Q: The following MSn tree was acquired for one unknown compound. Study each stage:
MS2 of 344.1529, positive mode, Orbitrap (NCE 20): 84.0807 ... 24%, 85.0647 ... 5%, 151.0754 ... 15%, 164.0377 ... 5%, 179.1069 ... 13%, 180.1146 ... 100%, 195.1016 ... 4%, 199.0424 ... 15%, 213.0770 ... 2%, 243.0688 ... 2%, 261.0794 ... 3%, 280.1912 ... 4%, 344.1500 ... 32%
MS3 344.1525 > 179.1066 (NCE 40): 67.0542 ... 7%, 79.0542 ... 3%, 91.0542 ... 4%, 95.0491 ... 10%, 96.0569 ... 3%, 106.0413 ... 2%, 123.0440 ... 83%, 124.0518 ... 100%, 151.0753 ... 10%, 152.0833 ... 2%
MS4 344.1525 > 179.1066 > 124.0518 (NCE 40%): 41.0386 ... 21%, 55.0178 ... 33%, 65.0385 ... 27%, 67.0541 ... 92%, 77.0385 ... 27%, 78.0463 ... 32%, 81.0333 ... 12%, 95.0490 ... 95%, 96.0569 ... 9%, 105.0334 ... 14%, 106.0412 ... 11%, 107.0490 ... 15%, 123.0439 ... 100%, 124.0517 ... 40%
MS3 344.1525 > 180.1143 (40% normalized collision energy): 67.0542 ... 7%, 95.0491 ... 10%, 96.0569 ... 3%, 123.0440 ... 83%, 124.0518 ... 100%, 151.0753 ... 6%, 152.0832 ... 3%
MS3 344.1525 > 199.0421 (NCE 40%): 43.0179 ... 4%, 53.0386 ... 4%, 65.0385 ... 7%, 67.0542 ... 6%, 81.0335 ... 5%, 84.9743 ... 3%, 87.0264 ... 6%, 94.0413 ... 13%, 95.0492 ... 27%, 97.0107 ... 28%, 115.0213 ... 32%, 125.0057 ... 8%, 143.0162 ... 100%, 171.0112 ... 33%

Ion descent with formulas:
C16H26NO5S+ -(C5H11NO3S)-> C11H15O2+
C16H26NO5S+ -(C5H10NO3S)-> C11H16O2+
C16H26NO5S+ -(C7H15NO2)-> C9H11O3S+
ADDUCT: [M+H]+
FORMULA: C16H25NO5S
SMILES: CCOc1cc(S(=O)(=O)NCC2CCCO2)c(OCC)cc1C
